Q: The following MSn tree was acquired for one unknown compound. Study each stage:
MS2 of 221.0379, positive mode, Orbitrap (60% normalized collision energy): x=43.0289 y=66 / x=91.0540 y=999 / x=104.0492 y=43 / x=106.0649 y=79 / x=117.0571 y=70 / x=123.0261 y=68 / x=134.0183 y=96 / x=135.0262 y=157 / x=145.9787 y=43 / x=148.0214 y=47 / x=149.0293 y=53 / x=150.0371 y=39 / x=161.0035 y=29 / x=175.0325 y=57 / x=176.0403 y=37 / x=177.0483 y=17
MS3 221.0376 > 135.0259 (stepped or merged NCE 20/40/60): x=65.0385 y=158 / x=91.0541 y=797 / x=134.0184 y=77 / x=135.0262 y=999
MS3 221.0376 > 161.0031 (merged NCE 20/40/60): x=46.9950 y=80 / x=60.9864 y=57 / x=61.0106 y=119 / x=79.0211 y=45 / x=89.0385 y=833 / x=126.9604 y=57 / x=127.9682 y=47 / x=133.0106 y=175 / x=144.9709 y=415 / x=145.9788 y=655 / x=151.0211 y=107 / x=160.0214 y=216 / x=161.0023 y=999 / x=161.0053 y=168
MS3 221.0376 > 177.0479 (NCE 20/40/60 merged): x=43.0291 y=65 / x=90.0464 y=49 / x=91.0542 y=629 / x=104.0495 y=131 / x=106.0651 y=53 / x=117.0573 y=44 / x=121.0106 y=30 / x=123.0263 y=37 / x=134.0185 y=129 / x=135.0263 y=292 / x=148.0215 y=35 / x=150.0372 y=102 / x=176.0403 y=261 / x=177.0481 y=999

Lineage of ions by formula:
C10H9N2O2S+ -(CO2)-> C9H9N2S+
ADDUCT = [M+H]+
FORMULA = C10H8N2O2S
SMILES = Nc1nc(-c2ccc(C(=O)O)cc2)cs1
